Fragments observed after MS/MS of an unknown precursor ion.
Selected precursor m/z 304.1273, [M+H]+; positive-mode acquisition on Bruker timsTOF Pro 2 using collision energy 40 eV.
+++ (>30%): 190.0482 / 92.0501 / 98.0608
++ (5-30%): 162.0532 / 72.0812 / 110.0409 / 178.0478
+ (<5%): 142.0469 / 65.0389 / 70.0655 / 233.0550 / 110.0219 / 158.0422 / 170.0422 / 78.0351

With [M+H]+ as the ion type, we get M = 304.1273 - 1.0073 = 303.1200.
Against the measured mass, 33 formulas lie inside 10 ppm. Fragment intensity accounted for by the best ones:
C13H16F3N3O2 +1.9 ppm, 100%
C10H17F4N3O3 -1.9 ppm, 97%
C11H13N9O2 +2.6 ppm, 97%
C11H21N5OS2 +4.2 ppm, 97%
Selected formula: C13H16F3N3O2 (error +1.9 ppm, RDBE 6).
Subformula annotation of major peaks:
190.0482 C8H7F3NO+, loss of C5H10N2O
178.0478 C7H7F3NO+, loss of C6H10N2O
162.0532 C7H7F3N+, loss of C6H10N2O2
98.0608 C5H8NO+, loss of C8H9F3N2O
72.0812 C4H10N+, loss of C9H7F3N2O2
Cleavage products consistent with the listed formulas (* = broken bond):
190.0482 *Cc1cccnc1OCC(F)(F)F
178.0478 *c1cccnc1OCC(F)(F)F
98.0608 *C(=O)N1CCCC1
72.0812 *N1CCCC1
Thus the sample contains N-{[2-(2,2,2-trifluoroethoxy)pyridin-3-yl]methyl}pyrrolidine-1-carboxamide (C13H16F3N3O2), drawn as O=C(NCc1cccnc1OCC(F)(F)F)N1CCCC1.
